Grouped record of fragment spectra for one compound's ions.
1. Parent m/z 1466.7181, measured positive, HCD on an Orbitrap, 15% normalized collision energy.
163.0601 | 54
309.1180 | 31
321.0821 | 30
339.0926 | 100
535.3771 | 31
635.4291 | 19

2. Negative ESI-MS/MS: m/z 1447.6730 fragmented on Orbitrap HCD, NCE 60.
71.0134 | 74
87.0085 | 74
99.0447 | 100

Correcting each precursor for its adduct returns 1448.6843 from 1466.7181 as [M+NH4]+; 1448.6803 from 1447.6730 as [M-H]-.
Formula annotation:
C69H108O32
Fragmentation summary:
from the [M+NH4]+ precursor, 635.4291 C40H59O6+, 309.1180 C12H21O9+, 163.0601 C6H11O5+
Biosynthetic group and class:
Terpenoids > Triterpenoids > Oleanane triterpenoids
In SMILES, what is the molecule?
CC=C(C)C(=O)OC1C(OC(=O)C(C)=CC)C23C(O)CC4(C)C5(C)CCC6C(C)(C)C(OC7OC(C(=O)O)C(O)C(OC8OC(CO)C(O)C(O)C8OC8OC(C)C(O)C(O)C8OC8OCC(O)C(O)C8O)C7OC7OC(CO)C(O)C(O)C7O)CCC6(C)C5CCC4(OC2O)C3CC1(C)C
Common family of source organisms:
Primulaceae
